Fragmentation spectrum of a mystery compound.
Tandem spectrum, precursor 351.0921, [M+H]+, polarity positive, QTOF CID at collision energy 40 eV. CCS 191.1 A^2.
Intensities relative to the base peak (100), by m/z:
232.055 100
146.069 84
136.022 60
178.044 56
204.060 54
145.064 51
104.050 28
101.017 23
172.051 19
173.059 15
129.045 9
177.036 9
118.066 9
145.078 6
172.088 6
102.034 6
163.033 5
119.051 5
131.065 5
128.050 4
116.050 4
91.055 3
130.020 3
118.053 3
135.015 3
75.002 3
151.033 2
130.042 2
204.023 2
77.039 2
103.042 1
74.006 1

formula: C18H14N4O2S
smiles: CC(Oc1ccc(C#N)cc1)C(=O)Nc1nc(-c2ccccc2)ns1
name: 2-(4-cyanophenoxy)-N-(3-phenyl-1,2,4-thiadiazol-5-yl)propanamide
